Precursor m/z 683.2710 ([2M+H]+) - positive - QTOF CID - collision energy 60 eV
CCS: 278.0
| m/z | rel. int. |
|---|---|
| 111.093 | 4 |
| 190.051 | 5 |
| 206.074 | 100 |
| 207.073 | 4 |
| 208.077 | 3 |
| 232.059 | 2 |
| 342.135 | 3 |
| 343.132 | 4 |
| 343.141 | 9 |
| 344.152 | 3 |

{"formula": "C17H19N5OS", "groups": "nitrile, urea, benzene ring", "smiles": "Cc1ccc(Cc2nnc(NC(=O)NC3CCCC3C#N)s2)cc1"}
